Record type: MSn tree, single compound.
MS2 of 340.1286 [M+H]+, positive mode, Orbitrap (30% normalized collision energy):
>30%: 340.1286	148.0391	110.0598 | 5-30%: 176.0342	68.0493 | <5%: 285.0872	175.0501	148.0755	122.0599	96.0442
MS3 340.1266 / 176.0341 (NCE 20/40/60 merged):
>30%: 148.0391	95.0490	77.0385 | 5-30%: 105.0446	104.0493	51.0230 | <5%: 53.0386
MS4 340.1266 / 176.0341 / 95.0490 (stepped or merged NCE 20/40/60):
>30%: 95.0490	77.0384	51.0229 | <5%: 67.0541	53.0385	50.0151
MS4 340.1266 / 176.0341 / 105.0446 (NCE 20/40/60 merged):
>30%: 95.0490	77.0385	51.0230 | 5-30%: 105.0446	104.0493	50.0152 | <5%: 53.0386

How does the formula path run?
C18H18N3O4+, minus C9H12N2O gives C9H6NO3+
formula: C18H17N3O4
smiles: Cc1cc(OC2CN(C(=O)Cn3c(=O)oc4ccccc43)C2)ccn1
